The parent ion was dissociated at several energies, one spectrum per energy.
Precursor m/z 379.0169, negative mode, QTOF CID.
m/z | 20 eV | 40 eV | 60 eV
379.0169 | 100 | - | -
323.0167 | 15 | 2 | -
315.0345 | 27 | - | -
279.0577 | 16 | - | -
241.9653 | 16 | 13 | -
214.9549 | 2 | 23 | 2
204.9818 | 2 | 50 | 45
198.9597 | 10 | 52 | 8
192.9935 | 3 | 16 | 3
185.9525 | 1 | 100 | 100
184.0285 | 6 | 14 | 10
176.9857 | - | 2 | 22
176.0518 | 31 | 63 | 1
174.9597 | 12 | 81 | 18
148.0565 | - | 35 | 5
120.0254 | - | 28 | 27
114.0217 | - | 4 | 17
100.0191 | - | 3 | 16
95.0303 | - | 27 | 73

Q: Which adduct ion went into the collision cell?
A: [M-H]-
Q: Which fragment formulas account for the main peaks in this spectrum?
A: 95.0303 C6H4F-
Q: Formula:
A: C16H11Cl2FN4O2
Q: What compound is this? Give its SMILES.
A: O=C(Nc1cc(Cl)c(O)c(Cl)c1)c1cn(Cc2cccc(F)c2)nn1
